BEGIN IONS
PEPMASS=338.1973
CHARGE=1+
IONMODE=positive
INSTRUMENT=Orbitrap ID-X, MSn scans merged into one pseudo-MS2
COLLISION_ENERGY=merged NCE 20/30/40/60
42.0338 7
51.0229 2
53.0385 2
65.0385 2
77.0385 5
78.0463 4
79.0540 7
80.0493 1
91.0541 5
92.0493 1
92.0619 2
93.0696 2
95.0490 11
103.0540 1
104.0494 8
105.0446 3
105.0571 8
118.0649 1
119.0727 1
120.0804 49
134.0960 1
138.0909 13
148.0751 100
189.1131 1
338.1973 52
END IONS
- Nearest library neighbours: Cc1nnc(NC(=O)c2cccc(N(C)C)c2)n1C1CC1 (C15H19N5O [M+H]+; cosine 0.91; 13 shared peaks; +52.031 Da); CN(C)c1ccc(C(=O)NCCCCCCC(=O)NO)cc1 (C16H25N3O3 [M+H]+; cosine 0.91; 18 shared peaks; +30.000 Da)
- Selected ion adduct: [M+H]+
- Possible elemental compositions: C19H31NS2 (+0.7 ppm), C19H23N5O (-0.7 ppm), C11H27N7O3S (+1.2 ppm); 11 CHNOPSFCl formulas within 5 ppm
- Identify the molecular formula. C19H23N5O
- Major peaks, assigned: 148.0751 C9H10NO+, 120.0804 C8H10N+, 105.0571 C7H7N+, 104.0494 C7H6N+, 95.0490 C6H7O+, 79.0540 C6H7+, 77.0385 C6H5+, 42.0338 C2H4N+
- What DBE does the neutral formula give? 11
- Compound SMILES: CN(C)c1cccc(C(=O)N2CC3CN(c4ncccn4)CC3C2)c1
- Name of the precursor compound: N,N-dimethyl-3-[5-(pyrimidin-2-yl)-octahydropyrrolo[3,4-c]pyrrole-2-carbonyl]aniline
